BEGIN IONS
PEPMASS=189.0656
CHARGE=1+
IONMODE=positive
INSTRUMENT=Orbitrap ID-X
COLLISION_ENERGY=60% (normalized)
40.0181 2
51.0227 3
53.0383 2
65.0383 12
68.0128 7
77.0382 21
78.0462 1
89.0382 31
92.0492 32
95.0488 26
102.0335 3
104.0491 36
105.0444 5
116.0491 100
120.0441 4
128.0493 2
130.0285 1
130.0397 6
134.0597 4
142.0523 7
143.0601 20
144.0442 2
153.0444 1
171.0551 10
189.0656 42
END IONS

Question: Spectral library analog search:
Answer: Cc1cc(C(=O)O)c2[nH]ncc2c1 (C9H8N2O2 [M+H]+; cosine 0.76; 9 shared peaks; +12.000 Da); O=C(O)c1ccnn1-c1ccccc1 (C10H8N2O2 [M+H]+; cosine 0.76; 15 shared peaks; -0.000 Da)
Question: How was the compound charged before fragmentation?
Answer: [M+H]+
Question: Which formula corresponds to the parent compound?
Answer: C10H8N2O2
Question: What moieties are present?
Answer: carboxylic acid, benzene ring, imidazole
Question: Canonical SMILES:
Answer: O=C(O)c1cn(-c2ccccc2)cn1
